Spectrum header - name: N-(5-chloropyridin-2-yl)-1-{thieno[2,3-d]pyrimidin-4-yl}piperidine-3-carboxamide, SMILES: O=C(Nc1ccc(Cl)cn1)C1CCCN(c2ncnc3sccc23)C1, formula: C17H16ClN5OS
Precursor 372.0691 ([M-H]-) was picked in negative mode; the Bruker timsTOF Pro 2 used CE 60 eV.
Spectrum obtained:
127.0070 <100> [C5H4ClN2-] 149.0179 <92> [C7H5N2S-] 176.0285 <50> [C8H6N3S-] 150.0135 <32> [C6H4N3S-] 135.0016 <13> [C6H3N2S-] 135.0045 <3>
CCS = 186.4
